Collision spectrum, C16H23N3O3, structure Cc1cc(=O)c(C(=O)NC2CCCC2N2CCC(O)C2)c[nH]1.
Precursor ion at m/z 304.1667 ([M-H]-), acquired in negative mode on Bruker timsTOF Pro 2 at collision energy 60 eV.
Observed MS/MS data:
Mz = [108.0461,107.0381,151.0510,133.0408,217.0969,190.0781,177.0689,135.0325]
rel_int = [100,26,10,7,6,5,3,3]
ann = ["C6H6NO-","C6H5NO-","C7H7N2O2-","C7H5N2O-","C12H13N2O2-","","C9H9N2O2-","C7H5NO2-"]
Collision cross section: 175.7
